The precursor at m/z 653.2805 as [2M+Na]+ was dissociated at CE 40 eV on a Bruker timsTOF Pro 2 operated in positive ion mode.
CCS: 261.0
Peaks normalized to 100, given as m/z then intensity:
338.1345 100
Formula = C16H20F3NO2
